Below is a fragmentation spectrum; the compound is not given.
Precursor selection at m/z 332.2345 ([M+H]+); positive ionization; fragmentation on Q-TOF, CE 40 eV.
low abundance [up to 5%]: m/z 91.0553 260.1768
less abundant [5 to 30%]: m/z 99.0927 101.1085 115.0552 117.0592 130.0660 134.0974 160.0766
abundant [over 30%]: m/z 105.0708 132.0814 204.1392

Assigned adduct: [M+H]+. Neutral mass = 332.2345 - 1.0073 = 331.2272 Da.
There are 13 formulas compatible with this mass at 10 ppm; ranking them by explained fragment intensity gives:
C19H29N3O2 +3.8 ppm, 95%
C24H29N -8.4 ppm, 66%
C12H26FN9O +8.4 ppm, 52%
Evidence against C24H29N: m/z 204.1392 is matched only by C13H18NO+ from C19H29N3O2.
Of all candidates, C19H29N3O2 explains the product ions best (+3.8 ppm, RDBE 7).
Sub-formulas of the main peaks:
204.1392 C13H18NO+, loss of C6H12N2O
134.0974 C9H12N+, loss of C10H18N2O2
132.0814 C9H10N+, loss of C10H20N2O2
130.0660 C9H8N+, loss of C10H22N2O2
117.0592 C8H7N+, loss of C11H23N2O2
105.0708 C8H9+, loss of C11H21N3O2
101.1085 C5H13N2+, loss of C14H17NO2
Substructure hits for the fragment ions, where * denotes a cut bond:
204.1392 *CN1CC(c2ccccc2)OCC1(C)C
105.0708 *CC(*)c1ccccc1
101.1085 *N1CCN(C)CC1
Final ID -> CN1CCN(C(=O)CN2CC(c3ccccc3)OCC2(C)C)CC1 | C19H29N3O2
